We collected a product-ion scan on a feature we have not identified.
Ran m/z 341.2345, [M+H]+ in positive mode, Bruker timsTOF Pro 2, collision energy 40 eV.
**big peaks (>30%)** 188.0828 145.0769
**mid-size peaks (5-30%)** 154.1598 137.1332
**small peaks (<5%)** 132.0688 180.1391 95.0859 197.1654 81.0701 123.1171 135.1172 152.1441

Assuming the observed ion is [M+H]+, M is 341.2345 - 1.0073 = 340.2272 Da.
At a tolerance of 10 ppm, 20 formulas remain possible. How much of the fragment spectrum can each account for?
C17H29FN4O2 -0.7 ppm, 26%
C12H30ClFN8 +1.8 ppm, 63%
C18H33N2O2P -2.2 ppm, 26%
C20H28N4O +2.7 ppm, 98%
C13H25FN10 +7.2 ppm, 47%
Taking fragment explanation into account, C20H28N4O ranks highest (+2.7 ppm; RDBE 9).
With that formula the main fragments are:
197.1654 C11H21N2O+, loss of C9H8N2
188.0828 C10H10N3O+, loss of C10H19N
180.1391 C11H18NO+, loss of C9H11N3
154.1598 C10H20N+, loss of C10H9N3O
145.0769 C9H9N2+, loss of C11H20N2O
137.1332 C10H17+, loss of C10H12N4O
132.0688 C8H8N2+, loss of C12H21N2O
95.0859 C7H11+, loss of C13H18N4O
81.0701 C6H9+, loss of C14H20N4O
Structure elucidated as CC1(C)CC2CC(C)(CN2C(=O)NCCc2nc3ccccc3[nH]2)C1; its formula is C20H28N4O.
